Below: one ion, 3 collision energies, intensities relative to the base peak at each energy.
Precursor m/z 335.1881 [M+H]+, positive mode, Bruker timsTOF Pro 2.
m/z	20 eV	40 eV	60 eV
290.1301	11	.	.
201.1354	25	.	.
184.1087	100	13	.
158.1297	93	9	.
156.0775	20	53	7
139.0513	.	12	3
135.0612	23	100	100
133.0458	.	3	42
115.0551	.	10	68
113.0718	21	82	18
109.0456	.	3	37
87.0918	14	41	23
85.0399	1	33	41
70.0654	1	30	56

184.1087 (C8H14N3O2+) rules the low-energy spectrum, and 135.0612 (C9H8F+) rules the high-energy one.
Which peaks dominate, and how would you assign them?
290.1301 C15H17FN3O2+; 201.1354 C8H17N4O2+; 184.1087 C8H14N3O2+; 158.1297 C7H16N3O+; 156.0775 C6H10N3O2+; 139.0513 C6H7N2O2+; 135.0612 C9H8F+; 133.0458 C9H6F+
Predicted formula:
C17H23FN4O2
Tentative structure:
CCNC(=O)N1CCC(NC(=O)NC2CCc3ccc(F)cc32)C1
Identity:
N-ethyl-3-{[(6-fluoro-2,3-dihydro-1H-inden-1-yl)carbamoyl]amino}pyrrolidine-1-carboxamide
